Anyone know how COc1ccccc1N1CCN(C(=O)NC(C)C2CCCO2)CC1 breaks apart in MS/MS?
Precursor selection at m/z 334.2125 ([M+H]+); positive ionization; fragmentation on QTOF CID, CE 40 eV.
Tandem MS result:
- m=118.0656 h=13 <C8H8N+>
- m=120.0451 h=11 <C7H6NO+>
- m=121.0536 h=12 <C7H7NO+>
- m=150.0921 h=75 <C9H12NO+>
- m=190.1106 h=9 <C11H14N2O+>
- m=191.1178 h=10 <C11H15N2O+>
- m=193.1342 h=100 <C11H17N2O+>
- m=219.1137 h=16 <C12H15N2O2+>
Ion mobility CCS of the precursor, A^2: 183.7
